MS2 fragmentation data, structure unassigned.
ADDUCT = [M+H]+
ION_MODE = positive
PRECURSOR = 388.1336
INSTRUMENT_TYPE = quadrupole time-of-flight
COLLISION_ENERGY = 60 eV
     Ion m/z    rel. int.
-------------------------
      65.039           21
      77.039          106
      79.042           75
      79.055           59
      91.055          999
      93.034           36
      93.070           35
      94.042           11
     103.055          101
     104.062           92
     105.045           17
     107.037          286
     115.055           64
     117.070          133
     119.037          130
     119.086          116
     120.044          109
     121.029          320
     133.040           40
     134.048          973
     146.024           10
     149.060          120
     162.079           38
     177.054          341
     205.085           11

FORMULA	C19H21N3O4S
SMILES	CCOc1ccc(-c2nnc(NS(=O)(=O)c3cccc(C(C)C)c3)o2)cc1
